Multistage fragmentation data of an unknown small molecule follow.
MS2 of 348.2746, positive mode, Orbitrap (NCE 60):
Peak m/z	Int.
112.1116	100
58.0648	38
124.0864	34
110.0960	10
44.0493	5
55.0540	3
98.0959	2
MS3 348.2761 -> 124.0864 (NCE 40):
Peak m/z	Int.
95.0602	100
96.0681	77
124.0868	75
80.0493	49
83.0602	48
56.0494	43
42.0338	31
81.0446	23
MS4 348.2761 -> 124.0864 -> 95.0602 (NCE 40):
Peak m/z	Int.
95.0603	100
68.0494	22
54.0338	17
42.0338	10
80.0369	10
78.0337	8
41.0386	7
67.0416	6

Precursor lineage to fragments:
C19H34N5O+ -(C13H24N2O)-> C6H10N3+ -(CH3N)-> C5H7N2+
Q: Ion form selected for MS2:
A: [M+H]+
Q: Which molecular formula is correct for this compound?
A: C19H33N5O
Q: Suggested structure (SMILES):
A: Cc1cc(NC(=O)CN2CCCC(CN3CCCCCC3)C2)n(C)n1
Q: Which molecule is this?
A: 2-{3-[(azepan-1-yl)methyl]piperidin-1-yl}-N-(1,3-dimethyl-1H-pyrazol-5-yl)acetamide
